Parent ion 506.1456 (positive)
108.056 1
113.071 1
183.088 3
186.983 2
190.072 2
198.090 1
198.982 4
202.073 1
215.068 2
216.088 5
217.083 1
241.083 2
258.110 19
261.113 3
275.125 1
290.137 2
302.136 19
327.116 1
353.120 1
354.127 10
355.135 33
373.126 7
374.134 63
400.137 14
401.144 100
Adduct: [M+H]+
Which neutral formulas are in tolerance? C26H21F2N5O2S (-0.2 ppm), C25H23ClF3N3O3 (+0.6 ppm), C19H33ClFNO7S2 (+2.4 ppm), C16H29Cl2F4N3O6 (+2.7 ppm), C19H34Cl2NO8P (-3.1 ppm); 216 CHNOPSFCl formulas within 5 ppm
Determine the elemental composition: C26H21F2N5O2S
So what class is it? Phenylbenzimidazoles
In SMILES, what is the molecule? C1(S(=O)(=O)Nc2cc(-c3ccc(F)cc3F)cc(-n3cnc4cc(-c5cnn(C)c5)ccc43)c2)CC1
MS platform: Orbitrap ID-X
CE: 60% (normalized)
